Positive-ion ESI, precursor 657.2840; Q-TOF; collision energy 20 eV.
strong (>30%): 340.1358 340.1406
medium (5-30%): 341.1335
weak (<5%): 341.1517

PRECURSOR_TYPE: [2M+Na]+
So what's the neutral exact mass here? 317.1488
MolecularFormula: C15H19N5O3
Precursor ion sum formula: C30H38N10NaO6+
